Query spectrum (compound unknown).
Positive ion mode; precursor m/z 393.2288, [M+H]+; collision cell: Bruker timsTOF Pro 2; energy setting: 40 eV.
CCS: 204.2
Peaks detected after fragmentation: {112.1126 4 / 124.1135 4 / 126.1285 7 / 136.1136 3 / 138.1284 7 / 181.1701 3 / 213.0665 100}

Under [M+H]+, neutral M equals 393.2288 - 1.0073 = 392.2215 Da.
Mass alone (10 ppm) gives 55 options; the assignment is C23H28N4O2, error +0.8 ppm, RDBE 12.
Fragment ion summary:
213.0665 C12H9N2O2+, loss of C11H20N2
138.1284 C9H16N+, loss of C14H13N3O2
126.1285 C8H16N+, loss of C15H13N3O2
124.1135 C8H14N+, loss of C15H15N3O2
112.1126 C7H14N+, loss of C16H15N3O2
Best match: 1-cyclopropyl-N-(2-phenoxypyridin-4-yl)-decahydro-1,6-naphthyridine-6-carboxamide (C23H28N4O2), SMILES c1c(NC(=O)N2CCC3C(CCCN3C3CC3)C2)ccnc1Oc1ccccc1
WARNING: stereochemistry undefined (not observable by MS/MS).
